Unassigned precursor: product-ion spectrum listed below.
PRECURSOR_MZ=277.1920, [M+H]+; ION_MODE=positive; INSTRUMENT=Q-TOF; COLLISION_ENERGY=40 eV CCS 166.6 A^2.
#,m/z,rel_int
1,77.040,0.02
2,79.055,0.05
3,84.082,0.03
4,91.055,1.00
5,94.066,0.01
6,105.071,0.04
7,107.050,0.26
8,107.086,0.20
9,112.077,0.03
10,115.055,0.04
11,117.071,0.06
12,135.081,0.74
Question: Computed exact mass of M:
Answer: 276.1838
Question: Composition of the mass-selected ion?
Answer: C16H25N2O2+
Question: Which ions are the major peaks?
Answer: 135.081 C9H11O+; 107.050 C7H7O+; 91.055 C7H7+
Question: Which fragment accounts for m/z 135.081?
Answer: C9H11O+
Question: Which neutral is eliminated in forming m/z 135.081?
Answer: C7H14N2O
Question: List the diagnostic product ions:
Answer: 91.055 = benzyl/tropylium, 77.040 = phenyl
Question: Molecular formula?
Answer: C16H24N2O2
Question: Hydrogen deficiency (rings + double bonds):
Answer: 6
Question: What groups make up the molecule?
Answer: amide; primary amine; benzene ring
Question: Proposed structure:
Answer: CCOc1ccccc1CN(C)C(=O)C1CCCC1N
